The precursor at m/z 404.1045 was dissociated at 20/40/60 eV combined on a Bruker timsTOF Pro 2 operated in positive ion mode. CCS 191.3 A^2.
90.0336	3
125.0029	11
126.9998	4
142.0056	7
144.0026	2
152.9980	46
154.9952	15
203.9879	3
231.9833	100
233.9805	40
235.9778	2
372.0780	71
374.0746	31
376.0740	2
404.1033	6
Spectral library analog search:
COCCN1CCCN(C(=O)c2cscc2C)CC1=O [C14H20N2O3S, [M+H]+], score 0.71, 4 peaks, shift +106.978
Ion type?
[M+H]+
Neutral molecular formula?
C16H22ClN3O5S
Which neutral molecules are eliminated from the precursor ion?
CH4O (methanol) to 372.0780
SMILES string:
N(CC1CCN(C(=O)OC)CC1)C(=O)c1ccc(Cl)c(NS(C)(=O)=O)c1
